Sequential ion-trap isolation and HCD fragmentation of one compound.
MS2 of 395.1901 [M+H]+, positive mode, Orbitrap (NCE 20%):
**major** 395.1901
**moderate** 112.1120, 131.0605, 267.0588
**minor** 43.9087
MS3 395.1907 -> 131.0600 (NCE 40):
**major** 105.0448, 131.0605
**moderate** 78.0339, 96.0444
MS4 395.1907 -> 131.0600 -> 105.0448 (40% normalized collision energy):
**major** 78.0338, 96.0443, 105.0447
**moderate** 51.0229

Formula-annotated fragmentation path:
C22H27N4OS+ -(C14H20N2OS)-> C8H7N2+ -(C2H2)-> C6H5N2+
Neutral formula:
C22H26N4OS
What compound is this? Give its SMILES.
CN1CCC(CNC(=O)c2ccccc2SCc2cn3ccccc3n2)CC1
